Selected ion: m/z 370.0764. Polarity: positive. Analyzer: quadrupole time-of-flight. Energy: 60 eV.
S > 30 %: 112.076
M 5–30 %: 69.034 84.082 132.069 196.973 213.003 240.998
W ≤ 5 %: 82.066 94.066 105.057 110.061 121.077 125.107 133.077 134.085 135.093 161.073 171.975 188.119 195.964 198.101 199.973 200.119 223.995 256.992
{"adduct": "[M+H]+", "formula": "C15H20BrN3O3", "precursor_ion": "C15H21BrN3O3+", "fragments": "256.992 C9H10BrN2O2+, 240.998 C9H10BrN2O+, 213.003 C8H10BrN2+, 196.973 C7H6BrN2+, 132.069 C8H8N2+, 112.076 C6H10NO+, 84.082 C5H10N+, 69.034 C4H5O+", "smiles": "C1CCN(CCN(C)c2ccc(Br)c(C(=O)OCC)n2)C1=O"}
